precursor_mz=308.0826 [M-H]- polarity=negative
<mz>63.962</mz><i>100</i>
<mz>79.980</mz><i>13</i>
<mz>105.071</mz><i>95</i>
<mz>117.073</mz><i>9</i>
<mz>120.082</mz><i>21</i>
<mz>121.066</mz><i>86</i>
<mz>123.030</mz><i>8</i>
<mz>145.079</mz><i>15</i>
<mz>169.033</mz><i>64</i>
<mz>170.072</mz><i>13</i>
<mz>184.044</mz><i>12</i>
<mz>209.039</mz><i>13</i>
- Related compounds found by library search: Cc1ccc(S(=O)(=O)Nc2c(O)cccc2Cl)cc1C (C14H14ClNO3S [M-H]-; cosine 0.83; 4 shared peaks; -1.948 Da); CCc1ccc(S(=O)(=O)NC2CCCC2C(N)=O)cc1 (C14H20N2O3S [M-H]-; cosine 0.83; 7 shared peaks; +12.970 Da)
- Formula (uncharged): C12H15N5O3S
- State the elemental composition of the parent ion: C12H14N5O3S-
- Annotate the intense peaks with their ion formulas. 184.044 C8H10NO2S-, 169.033 C8H9O2S-, 123.030 C4H3N4O-, 105.071 C8H9-, 79.980 H2NO2S-, 63.962 O2S-
- 2D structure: CNC(=O)c1nn[nH]c1NS(=O)(=O)c1ccc(C)c(C)c1
- Identity: 5-(3,4-dimethylbenzenesulfonamido)-N-methyl-1H-1,2,3-triazole-4-carboxamide
- Which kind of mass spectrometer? Bruker timsTOF Pro 2
- Collision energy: 60 eV
- Collision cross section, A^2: 170.9
